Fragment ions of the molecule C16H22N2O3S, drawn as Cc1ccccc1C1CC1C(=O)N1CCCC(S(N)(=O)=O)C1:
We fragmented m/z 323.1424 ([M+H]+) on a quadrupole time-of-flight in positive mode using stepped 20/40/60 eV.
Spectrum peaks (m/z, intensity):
peakList <- data.frame(mz = c(84.081, 91.054, 115.054, 116.062, 129.070, 131.086, 141.070, 144.057, 148.042, 159.081, 165.070, 167.066, 169.076, 323.142),
  intensity = c(18, 20, 37, 20, 5, 42, 55, 67, 5, 100, 51, 4, 2, 29),
  assignment = c("C5H10N+", "C7H7+", "C9H7+", "C9H8+", "C10H9+", "C10H11+", "C11H9+", "C10H8O+", "C5H10NO2S+", "C11H11O+", NA, NA, NA, "C16H23N2O3S+"))
Collision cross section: 171.2
